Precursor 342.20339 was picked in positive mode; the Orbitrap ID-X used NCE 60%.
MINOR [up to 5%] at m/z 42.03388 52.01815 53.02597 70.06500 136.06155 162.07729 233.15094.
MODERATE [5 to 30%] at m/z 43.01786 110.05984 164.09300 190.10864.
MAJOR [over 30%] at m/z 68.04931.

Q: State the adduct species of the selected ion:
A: [M+H]+
Q: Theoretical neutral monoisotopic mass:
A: 341.1964
Q: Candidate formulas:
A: C17H23N7O (-0.9 ppm), C14H32NO6P (-1.8 ppm), C15H32ClNO5 (-2.3 ppm); 15 CHNOPSFCl formulas within 5 ppm
Q: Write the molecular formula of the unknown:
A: C17H23N7O
Q: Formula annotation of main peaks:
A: 190.10864 C9H12N5+, 164.09300 C7H10N5+, 162.07729 C7H8N5+, 110.05984 C6H8NO+, 68.04931 C4H6N+
Q: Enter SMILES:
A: CCn1cnc2c(N3CCN(Cc4c(C)noc4C)CC3)ncnc21
Q: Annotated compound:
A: 6-{4-[(3,5-dimethyl-1,2-oxazol-4-yl)methyl]piperazin-1-yl}-9-ethyl-9H-purine
